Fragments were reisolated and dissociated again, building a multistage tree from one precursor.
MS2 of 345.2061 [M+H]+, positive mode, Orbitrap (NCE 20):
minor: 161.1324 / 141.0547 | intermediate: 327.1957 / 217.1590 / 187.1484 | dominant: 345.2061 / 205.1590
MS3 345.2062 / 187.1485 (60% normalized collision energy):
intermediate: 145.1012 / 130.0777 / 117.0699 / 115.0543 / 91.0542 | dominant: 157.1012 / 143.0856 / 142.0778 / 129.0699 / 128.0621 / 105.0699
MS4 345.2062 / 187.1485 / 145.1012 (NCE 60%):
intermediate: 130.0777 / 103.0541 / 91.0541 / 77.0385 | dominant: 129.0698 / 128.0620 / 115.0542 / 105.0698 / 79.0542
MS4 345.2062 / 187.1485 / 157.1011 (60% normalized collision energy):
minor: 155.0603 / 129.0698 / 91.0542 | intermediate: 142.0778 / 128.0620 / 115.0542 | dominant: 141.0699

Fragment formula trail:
C21H29O4+, minus C7H10O4 gives C14H19+, minus C3H6 gives C11H13+
C21H29O4+, minus C7H10O4 gives C14H19+, minus C2H6 gives C12H13+
Elemental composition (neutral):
C21H28O4
Which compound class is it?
Organoheterocyclic compounds > Naphthopyrans
Structure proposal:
CC1CC(=O)C2=C(O1)OC1(C)CCC3C(C)(C)C=CC(=O)C3(C)C1C2
